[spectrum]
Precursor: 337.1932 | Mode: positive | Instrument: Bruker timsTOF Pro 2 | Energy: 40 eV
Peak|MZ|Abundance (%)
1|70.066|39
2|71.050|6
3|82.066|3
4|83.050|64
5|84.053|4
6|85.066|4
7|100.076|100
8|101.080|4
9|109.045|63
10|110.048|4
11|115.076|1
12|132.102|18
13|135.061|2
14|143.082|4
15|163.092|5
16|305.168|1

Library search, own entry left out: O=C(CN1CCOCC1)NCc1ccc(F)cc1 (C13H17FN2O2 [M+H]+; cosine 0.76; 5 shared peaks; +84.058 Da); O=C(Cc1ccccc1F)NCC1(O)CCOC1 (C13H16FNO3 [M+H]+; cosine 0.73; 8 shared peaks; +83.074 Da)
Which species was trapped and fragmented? [M+H]+
What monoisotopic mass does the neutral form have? 336.1849
Deduce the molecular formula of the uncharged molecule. C18H25FN2O3
Do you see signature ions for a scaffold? 109.045 = fluorobenzyl
Propose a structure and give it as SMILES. COC1CCOCC1NC(=O)NCC1(c2ccc(F)cc2)CCC1
